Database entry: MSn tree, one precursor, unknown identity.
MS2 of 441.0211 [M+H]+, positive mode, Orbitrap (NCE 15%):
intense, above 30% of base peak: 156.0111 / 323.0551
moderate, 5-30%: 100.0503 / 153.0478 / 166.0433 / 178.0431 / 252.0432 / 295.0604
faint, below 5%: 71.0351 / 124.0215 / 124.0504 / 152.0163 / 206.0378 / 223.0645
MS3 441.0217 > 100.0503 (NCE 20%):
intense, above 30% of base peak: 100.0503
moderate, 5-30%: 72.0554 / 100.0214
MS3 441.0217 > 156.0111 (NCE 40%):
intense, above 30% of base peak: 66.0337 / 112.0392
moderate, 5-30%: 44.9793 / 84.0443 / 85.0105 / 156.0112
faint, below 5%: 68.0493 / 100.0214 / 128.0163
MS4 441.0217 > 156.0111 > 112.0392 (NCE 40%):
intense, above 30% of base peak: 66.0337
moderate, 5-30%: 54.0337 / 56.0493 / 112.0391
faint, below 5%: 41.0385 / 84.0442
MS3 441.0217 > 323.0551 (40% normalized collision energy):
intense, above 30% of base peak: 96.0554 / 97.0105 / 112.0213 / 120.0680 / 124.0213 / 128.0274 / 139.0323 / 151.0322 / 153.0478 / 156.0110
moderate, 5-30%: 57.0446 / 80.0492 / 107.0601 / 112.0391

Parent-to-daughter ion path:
C13H13N8O4S3+ -(C7H7N7O2S2)-> C6H6NO2S+ -(CS)-> C5H6NO2+
C13H13N8O4S3+ -(C2H2N2S2)-> C11H11N6O4S+
Neutral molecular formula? C13H12N8O4S3
Name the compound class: Organoheterocyclic compounds > Lactams > Beta lactams
Compound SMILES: O=C(Cn1cnnn1)NC1C(=O)N2C(C(=O)O)=C(CSc3nncs3)CSC12
Common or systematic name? Ceftezole
